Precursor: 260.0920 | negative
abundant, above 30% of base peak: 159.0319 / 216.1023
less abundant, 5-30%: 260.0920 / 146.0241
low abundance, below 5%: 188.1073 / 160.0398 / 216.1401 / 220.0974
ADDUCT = [M-H]-
NEUTRAL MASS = 261.1001
FORMULA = C14H15NO4
SMILES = CCCCC(C(=O)O)N1C(=O)c2ccccc2C1=O
INSTRUMENT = Orbitrap ID-X
COLLISION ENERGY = 15% (normalized)
